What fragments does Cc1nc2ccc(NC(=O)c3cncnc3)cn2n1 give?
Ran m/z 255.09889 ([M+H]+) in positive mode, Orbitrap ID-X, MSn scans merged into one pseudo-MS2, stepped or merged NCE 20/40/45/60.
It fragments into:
52.01812 / 0.126
53.02593 / 0.110
79.02890 / 0.057
80.03666 / 0.170
81.04451 / 0.046
82.02860 / 0.087
107.02365 / 0.154
109.03944 / 0.048
112.03915 / 0.026
121.06318 / 0.124
122.07099 / 0.088
148.07407 / 0.289
149.08202 / 0.032
150.06596 / 0.368
175.06130 / 0.071
255.09882 / 1.000
